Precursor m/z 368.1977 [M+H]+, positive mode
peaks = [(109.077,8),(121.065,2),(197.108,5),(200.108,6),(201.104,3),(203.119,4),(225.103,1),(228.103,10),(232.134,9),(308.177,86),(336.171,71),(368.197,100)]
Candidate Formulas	C16H28F3N3OS (-0.3 ppm), C21H25N3O3 (+2.3 ppm), C17H29F3NO2P (+4.4 ppm); 46 CHNOPSFCl formulas within 10 ppm
Formula	C21H25N3O3
Smiles	c1(C(OC)C(=O)N2CCCC(C(=O)Nc3cccc(C)n3)C2)ccccc1
Instrument	Bruker timsTOF Pro 2
Collision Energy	20 eV
Ccs	182.8
